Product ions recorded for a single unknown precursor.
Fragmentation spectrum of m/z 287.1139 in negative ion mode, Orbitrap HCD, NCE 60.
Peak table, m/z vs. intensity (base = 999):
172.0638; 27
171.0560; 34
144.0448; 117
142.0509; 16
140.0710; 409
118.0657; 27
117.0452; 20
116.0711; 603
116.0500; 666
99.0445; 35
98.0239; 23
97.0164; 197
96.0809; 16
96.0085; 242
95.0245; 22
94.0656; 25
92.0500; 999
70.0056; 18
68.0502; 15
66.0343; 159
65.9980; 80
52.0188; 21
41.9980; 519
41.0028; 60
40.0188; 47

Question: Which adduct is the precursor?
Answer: [M-H]-
Question: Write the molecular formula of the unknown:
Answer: C14H16N4O3
Question: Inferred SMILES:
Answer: CC(C)C(NC(=O)c1cn(-c2ccccc2)nn1)C(=O)O
